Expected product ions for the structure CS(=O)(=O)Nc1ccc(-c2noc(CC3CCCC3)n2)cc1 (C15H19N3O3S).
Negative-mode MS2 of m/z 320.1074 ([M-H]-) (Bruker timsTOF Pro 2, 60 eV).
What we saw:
{"peaks": [[130.0410,100],[131.0487,68],[78.9866,55],[158.0360,31],[209.0265,12],[63.9632,10],[115.0291,3],[103.0312,3],[77.0145,2],[129.0328,2]]}
CCS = 187.5
